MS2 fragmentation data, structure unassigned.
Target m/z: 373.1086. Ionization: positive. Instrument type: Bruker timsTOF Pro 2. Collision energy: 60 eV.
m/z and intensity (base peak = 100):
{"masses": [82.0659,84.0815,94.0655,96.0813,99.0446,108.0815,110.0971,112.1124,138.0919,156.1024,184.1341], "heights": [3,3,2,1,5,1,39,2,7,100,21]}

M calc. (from [M+H]+): 373.1086 - 1.0073 = 372.1013 Da
Taking C17H22Cl2N2O3 from the 139 candidates at 10 ppm (+1.5 ppm error, RDBE 7).
My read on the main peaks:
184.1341 C10H18NO2+, loss of C7H5Cl2NO
156.1024 C8H14NO2+, loss of C9H9Cl2NO
138.0919 C8H12NO+, loss of C9H11Cl2NO2
110.0971 C7H12N+, loss of C10H11Cl2NO3
99.0446 C5H7O2+, loss of C12H16Cl2N2O
84.0815 C5H10N+, loss of C12H13Cl2NO3; tetrahydropyridinium (piperidine type)
82.0659 C5H8N+, loss of C12H15Cl2NO3
Fragment-to-structure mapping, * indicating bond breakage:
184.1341 *C(C)N1CCCC(C(=O)OCC)C1
156.1024 *N1CCCC(C(=O)OCC)C1
110.0971 *C1CCCN(C(*)C)C1
84.0815 *C1CCCN(*)C1
Output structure CCOC(=O)C1CCCN(C(C)C(=O)Nc2cc(Cl)ccc2Cl)C1, formula C17H22Cl2N2O3.
